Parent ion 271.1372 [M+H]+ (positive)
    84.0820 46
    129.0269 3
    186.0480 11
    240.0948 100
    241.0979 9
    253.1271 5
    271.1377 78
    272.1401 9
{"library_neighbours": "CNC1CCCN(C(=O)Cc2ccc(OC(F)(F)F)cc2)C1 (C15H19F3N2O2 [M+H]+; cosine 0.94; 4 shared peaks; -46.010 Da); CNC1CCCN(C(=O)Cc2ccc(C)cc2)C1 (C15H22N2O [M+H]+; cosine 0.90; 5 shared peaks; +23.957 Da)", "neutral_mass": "270.1292", "candidate_formulas": "C12H16F2N4O (+2.6 ppm), C12H24F2S2 (+4.3 ppm), C15H15FN4 (+6.8 ppm); 18 CHNOPSFCl formulas within 10 ppm", "formula": "C12H16F2N4O", "precursor_ion": "C12H17F2N4O+", "fragments": "240.0948 C11H12F2N3O+; 186.0480 C7H6F2N3O+; 84.0820 C5H10N+", "neutral_losses": "CH5N (methylamine) to 240.0948", "diagnostic_ions": "84.0820 = tetrahydropyridinium (piperidine type)", "name": "1-[6-(difluoromethyl)pyrimidine-4-carbonyl]-N-methylpiperidin-3-amine", "smiles": "CNC1CCCN(C(=O)c2cc(C(F)F)ncn2)C1", "instrument": "Bruker timsTOF Pro 2", "collision_energy": "20 eV", "ccs": "162.2"}
